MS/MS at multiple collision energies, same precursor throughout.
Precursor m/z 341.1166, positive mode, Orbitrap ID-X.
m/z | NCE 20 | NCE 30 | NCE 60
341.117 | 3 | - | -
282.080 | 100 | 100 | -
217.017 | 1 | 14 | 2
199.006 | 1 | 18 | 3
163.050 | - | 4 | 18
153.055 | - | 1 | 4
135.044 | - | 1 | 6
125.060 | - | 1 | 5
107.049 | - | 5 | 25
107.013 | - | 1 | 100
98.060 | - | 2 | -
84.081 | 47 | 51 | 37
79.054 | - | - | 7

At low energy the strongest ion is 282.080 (C13H16NO4S+), but at high energy 107.013 (C6H3O2+) outgrows it.
ADDUCT: [M+H]+
FORMULA: C15H20N2O5S
SMILES: CNC(=O)C1CCCCN1S(=O)(=O)c1cccc2c1OCCO2
